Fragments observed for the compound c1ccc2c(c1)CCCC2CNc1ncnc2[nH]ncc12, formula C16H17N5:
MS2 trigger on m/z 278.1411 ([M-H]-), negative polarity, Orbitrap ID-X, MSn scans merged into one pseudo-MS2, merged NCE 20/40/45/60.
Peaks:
52.0192/0.07 | 64.0066/0.05 | 65.0144/0.17 | 90.0098/0.08 | 107.0363/0.41 | 134.0472/1.00 | 146.0471/0.11 | 278.1412/0.49
